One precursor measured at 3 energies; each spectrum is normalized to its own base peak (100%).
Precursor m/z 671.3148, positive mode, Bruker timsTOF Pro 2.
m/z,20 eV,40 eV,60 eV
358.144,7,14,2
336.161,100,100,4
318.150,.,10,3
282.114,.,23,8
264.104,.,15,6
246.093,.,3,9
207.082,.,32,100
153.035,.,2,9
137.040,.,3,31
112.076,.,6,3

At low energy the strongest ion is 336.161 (C18H23FNO4+), but at high energy 207.082 (C12H12FO2+) outgrows it.
{"adduct": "[2M+H]+", "formula": "C18H22FNO4", "smiles": "O=C(O)C1CCCN(C(=O)c2ccc(F)c(COCC3CC3)c2)C1", "name": "1-{3-[(cyclopropylmethoxy)methyl]-4-fluorobenzoyl}piperidine-3-carboxylic acid"}
